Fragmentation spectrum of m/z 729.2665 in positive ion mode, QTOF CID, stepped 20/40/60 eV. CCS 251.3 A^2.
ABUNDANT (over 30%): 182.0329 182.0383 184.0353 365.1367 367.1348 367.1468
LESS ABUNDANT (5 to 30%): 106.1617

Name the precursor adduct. [2M+H]+
Composition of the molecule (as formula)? C17H21ClN4O3
Fragment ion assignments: 182.0383 C9H9ClNO+
Which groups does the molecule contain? amide, methoxy, aniline nitrogen, benzene ring, pyrrolidine, aryl chloride
SMILES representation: CCNc1ccc(Cl)cc1C(=O)N1CC(OC)CC1c1nc(C)no1
